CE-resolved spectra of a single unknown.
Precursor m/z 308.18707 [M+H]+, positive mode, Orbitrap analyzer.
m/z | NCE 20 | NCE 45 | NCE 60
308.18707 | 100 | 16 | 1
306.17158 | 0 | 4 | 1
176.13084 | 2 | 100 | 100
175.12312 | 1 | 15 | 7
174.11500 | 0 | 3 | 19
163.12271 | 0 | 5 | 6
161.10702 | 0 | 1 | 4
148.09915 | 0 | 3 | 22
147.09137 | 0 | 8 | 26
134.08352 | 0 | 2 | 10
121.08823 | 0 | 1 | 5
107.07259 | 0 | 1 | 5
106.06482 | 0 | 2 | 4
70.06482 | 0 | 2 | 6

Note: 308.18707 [C18H22N5+] is the top peak at low CE, replaced by 176.13084 [C11H16N2+] once the energy is high.
MolecularFormula: C18H21N5
Proposed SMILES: Cc1cc(CNc2ccc(C)c(C#N)n2)cc(N2CCCC2)n1
